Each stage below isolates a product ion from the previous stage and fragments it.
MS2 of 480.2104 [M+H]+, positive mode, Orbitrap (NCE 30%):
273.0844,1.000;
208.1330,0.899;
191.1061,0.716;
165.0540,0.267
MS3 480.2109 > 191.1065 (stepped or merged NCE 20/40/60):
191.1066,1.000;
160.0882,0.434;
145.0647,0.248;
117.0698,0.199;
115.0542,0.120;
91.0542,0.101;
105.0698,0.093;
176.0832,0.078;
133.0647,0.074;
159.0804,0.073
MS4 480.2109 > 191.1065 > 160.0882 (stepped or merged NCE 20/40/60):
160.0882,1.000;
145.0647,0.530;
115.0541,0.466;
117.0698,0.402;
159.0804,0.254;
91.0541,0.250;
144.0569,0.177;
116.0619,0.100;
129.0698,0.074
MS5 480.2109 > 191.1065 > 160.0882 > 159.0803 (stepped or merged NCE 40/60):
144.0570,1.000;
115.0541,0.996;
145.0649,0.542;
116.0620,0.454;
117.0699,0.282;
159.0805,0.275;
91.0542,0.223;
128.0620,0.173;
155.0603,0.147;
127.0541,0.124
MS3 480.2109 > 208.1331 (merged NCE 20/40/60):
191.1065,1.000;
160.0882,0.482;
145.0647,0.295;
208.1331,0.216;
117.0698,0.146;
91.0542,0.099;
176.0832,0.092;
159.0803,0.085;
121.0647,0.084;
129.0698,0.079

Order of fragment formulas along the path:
C24H29F3N3O4+ -(C12H14F3N3O2)-> C12H15O2+ -(CH3O)-> C11H12O+ -(H)-> C11H11O+
C24H29F3N3O4+ -(C12H11F3N2O2)-> C12H18NO2+
formula: C24H28F3N3O4
smiles: COc1ccc(C2CCCN2C(=O)Nc2cc(C(F)(F)F)ccc2N2CCOCC2)cc1OC
